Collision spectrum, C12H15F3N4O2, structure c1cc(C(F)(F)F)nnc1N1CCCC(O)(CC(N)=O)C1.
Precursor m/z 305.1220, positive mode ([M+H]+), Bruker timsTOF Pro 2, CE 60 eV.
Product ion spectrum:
TALL (> 30 %): [77.039 / 79.055 [C6H7+] / 128.031 / 144.037 / 164.043 [C5H5F3N3+] / 176.043 [C6H5F3N3+] / 214.059 [C9H7F3N3+] / 242.090 [C11H11F3N3+]]
MEDIUM (5–30 %): [94.065 [C6H8N+] / 116.031 / 149.032 [C5H4F3N2+] / 158.071 [C9H8N3+]]
Collision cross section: 162.0
